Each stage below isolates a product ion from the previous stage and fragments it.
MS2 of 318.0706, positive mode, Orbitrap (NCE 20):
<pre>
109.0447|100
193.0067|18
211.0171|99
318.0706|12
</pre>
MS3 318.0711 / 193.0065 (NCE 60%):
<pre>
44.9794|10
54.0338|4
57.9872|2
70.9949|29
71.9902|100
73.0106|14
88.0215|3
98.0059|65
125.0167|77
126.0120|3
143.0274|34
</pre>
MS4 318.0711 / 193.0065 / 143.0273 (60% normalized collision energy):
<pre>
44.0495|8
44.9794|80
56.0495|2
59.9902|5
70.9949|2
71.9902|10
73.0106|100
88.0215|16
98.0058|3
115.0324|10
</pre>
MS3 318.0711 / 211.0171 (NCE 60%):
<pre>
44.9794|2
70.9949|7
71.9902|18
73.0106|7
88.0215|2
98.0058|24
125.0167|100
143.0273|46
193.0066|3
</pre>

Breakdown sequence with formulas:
C15H13FN3O2S+, minus C7H8FN gives C8H5N2O2S+
- Give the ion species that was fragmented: [M+H]+
- Neutral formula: C15H12FN3O2S
- Molecular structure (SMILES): c1(C)cn2c(=O)c(C(=O)NCc3ccc(F)cc3)cnc2s1
